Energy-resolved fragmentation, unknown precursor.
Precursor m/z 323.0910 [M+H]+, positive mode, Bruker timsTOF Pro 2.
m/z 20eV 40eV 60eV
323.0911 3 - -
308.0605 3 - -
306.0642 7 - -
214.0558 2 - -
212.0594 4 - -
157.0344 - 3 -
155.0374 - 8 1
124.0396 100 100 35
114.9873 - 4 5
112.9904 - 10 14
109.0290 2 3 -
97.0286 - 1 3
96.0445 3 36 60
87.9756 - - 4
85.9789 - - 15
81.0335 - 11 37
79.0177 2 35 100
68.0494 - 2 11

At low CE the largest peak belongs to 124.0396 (C6H6NO2+); by high CE, 79.0177 (C5H3O+) is largest.
{"formula": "C14H15ClN4O3", "smiles": "CC(C)c1ncc(Cl)c(C(=O)NCc2ccc(C(N)=O)o2)n1"}
